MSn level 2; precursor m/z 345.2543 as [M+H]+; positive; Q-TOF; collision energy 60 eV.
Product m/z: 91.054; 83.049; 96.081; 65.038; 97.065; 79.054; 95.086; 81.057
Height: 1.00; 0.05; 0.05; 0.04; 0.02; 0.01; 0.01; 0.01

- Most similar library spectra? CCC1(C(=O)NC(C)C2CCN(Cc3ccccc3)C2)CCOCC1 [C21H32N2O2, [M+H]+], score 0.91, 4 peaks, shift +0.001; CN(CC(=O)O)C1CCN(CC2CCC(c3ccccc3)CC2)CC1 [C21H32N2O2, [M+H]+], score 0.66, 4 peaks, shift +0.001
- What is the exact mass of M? 344.2464
- What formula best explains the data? C21H32N2O2
- Fragmentation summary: 96.081 C6H10N+; 91.054 C7H7+; 83.049 C5H7O+
- Are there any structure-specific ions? 91.054 = benzyl/tropylium
- Molecular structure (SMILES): CC(C(=O)NCC1CC(C)N(Cc2ccccc2)C1)C1CCOCC1
- Can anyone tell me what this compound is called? N-[(1-benzyl-5-methylpyrrolidin-3-yl)methyl]-2-(oxan-4-yl)propanamide
